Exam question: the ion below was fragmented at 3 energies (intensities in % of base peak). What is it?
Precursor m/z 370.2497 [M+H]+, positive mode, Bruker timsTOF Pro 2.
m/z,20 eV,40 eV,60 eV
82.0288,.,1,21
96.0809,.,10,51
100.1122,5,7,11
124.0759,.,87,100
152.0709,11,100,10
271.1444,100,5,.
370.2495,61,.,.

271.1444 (C16H19N2O2+) is most intense at low collision energy but is overtaken by 124.0759 (C7H10NO+) at high collision energy.
Formula	C22H31N3O2
Smiles	Cc1nc(C(C)C)oc1C(=O)NCC(c1ccccc1)N1CCC(C)CC1
